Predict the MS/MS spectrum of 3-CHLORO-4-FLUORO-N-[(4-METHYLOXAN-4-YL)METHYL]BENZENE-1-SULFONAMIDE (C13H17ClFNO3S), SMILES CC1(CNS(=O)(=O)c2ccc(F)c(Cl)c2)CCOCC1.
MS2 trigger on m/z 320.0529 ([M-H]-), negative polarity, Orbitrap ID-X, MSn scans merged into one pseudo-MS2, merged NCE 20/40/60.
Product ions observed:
above 30% of base peak at m/z 128.9912,192.9527,320.0528.
5-30% at m/z 63.9621,64.9698,144.9860.
